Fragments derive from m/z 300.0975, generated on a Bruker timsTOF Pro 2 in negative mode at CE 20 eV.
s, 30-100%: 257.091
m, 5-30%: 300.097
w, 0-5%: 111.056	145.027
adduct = [M-H]-
candidate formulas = C12H19ClF3NO2 (-2.9 ppm), C13H14F3N3O2 (+3.2 ppm), C12H16FN3O5 (-8.7 ppm), C16H11N7 (-9.4 ppm); 36 CHNOPSFCl formulas within 10 ppm
formula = C13H14F3N3O2
fragments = 257.091 C12H12F3N2O-
smiles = C(N)(=O)N1CCC(NC(=O)c2cccc(C(F)(F)F)c2)C1
